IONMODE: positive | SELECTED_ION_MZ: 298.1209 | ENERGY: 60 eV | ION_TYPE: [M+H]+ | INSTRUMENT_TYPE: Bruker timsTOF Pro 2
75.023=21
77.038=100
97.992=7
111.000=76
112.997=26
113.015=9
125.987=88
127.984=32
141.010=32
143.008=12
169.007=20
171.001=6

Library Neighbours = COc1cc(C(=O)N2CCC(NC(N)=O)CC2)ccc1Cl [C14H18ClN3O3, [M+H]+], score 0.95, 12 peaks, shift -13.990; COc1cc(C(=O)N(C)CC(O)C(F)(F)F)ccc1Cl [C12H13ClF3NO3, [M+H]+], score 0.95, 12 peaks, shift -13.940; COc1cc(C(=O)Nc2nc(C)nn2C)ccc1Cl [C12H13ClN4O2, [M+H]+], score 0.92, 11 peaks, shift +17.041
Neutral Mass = 297.1132
Formula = C15H20ClNO3
Smiles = COc1cc(C(=O)N2CCCC2C(C)(C)O)ccc1Cl
